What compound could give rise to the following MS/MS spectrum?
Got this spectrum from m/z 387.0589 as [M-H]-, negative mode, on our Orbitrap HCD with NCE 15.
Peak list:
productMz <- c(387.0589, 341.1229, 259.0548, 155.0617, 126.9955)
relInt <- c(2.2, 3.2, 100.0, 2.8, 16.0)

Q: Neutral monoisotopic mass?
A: 388.0648
Q: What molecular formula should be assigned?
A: C19H17ClN2O3S
Q: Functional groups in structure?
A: thioether; benzene ring; pyrimidine; aryl chloride
Q: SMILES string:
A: O=c1[nH]c(SCCOc2ccc(Cl)cc2)nc(O)c1Cc1ccccc1
